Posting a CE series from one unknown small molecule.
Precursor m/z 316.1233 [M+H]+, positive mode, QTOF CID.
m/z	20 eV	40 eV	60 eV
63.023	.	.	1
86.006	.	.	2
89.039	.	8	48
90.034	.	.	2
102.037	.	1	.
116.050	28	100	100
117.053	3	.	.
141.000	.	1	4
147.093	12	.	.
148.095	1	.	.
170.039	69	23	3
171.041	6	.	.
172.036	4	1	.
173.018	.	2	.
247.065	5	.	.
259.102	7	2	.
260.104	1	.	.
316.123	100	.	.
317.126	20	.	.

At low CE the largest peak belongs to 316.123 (C15H18N5OS+); by high CE, 116.050 (C8H6N+) is largest.
{"fragments": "170.039 C6H8N3OS+; 147.093 C9H11N2+; 116.050 C8H6N+; 89.039 C7H5+", "formula": "C15H17N5OS", "smiles": "CCCc1nsc(NC(=O)N(C)Cc2ccc(C#N)cc2)n1"}
